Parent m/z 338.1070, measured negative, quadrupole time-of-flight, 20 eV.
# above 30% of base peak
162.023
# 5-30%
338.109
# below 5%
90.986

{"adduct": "[M-H]-", "formula": "C16H21NO5S", "precursor_ion": "C16H20NO5S-", "fragments": "162.023 C5H8NO3S-", "smiles": "CCC(CNC(=O)C1CCCS1(=O)=O)(C(=O)O)c1ccccc1"}
